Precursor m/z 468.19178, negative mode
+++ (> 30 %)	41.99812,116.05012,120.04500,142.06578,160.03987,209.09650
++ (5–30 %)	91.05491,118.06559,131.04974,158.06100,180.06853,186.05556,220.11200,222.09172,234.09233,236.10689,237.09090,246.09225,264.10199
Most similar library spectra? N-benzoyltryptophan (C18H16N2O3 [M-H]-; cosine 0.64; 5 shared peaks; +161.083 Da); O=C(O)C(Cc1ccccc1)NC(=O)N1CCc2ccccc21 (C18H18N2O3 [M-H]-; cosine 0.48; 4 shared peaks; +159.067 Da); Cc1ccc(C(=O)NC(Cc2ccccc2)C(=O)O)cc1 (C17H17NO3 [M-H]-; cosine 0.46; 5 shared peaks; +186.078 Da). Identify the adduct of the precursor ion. [M-H]-. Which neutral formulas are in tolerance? C28H27N3O4 (-2.3 ppm), C17H32FN5O7S (-3.4 ppm), C15H32ClF4N7OS (-4.9 ppm); 104 CHNOPSFCl formulas within 5 ppm. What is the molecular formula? C28H27N3O4. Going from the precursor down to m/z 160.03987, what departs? C19H20N2O2. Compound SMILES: COC(=O)C(Cc1ccccc1)NC(=O)C(Cc1c[nH]c2ccccc12)NC(=O)c1ccccc1. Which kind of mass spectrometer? Orbitrap ID-X. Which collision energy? 60% (normalized).
